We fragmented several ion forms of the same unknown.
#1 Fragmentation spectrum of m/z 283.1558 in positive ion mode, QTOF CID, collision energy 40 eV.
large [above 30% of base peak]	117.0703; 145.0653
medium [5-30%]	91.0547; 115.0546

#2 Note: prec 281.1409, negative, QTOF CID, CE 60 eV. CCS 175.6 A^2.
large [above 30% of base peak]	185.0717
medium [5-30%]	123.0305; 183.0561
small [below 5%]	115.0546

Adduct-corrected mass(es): 282.1485 from 283.1558 as [M+H]+, 282.1482 from 281.1409 as [M-H]-.
formula: C16H18N4O
fragments: from the [M-H]- precursor, 123.0305 C4H3N4O-; 115.0546 C9H7-
smiles: Cc1nnc(NC(=O)c2ccc3c(c2)CCC3)n1C1CC1
